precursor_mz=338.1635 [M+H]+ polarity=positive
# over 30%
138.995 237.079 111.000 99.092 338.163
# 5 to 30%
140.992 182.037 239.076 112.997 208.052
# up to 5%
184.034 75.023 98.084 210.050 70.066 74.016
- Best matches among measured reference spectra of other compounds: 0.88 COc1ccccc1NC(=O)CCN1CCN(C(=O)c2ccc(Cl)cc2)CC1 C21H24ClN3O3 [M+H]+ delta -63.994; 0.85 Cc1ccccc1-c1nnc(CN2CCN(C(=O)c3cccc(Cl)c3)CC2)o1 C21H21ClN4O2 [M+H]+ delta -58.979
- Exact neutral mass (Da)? 337.1557
- What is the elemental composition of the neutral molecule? C17H24ClN3O2
- Write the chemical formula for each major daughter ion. 237.079 C12H14ClN2O+, 182.037 C9H9ClNO+, 138.995 C7H4ClO+, 111.000 C6H4Cl+, 99.092 C5H11N2+
- Elucidated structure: CCC(C)NC(=O)CN1CCN(C(=O)c2cccc(Cl)c2)CC1
- MS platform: Bruker timsTOF Pro 2
- Which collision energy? stepped 20/40/60 eV
- Collision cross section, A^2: 191.9
